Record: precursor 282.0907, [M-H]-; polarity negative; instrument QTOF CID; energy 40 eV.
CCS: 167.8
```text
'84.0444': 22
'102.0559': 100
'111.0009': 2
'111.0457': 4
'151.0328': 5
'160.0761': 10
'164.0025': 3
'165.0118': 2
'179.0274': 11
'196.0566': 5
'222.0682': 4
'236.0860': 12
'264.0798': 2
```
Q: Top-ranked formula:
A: C14H18ClNO3
Q: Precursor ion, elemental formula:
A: C14H17ClNO3-
Q: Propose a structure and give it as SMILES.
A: CC(Cc1cccc(Cl)c1)C(=O)NCCCC(=O)O
Q: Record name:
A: 4-{2-[(3-chlorophenyl)methyl]propanamido}butanoic acid
